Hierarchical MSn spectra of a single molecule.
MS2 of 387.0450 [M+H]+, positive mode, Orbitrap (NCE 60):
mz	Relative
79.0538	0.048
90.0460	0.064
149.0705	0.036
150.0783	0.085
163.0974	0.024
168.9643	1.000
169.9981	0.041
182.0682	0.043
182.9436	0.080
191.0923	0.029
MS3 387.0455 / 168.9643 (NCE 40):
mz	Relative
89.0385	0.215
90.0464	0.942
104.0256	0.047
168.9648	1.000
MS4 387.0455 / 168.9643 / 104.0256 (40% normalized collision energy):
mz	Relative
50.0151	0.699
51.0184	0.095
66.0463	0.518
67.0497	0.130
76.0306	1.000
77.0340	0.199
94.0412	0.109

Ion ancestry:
C17H16BrN4O2+, minus C10H10N4O2 gives C7H6Br+
- State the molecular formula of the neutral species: C17H15BrN4O2
- Which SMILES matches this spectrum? C(=O)(Cn1c2c(c(=O)n3ncnc13)CCCC2)c1ccc(Br)cc1
